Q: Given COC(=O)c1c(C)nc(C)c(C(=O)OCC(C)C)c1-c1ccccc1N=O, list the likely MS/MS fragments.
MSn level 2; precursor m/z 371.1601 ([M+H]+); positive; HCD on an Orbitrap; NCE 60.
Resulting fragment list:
152.050:4, 168.081:4, 180.081:4, 193.076:10 C13H9N2+, 194.084:10 C13H10N2+, 195.092:6 C13H11N2+, 208.076:17 C14H10NO+, 210.091:6 C14H12NO+, 221.071:15 C14H9N2O+, 224.071:12 C14H10NO2+, 225.078:5, 226.087:28, 236.071:20 C15H10NO2+, 239.082:34 C14H11N2O2+, 252.066:25 C15H10NO3+, 253.098:26 C15H13N2O2+, 254.081:47 C15H12NO3+, 268.097:19 C16H14NO3+, 270.077:100, 284.093:32 C16H14NO4+
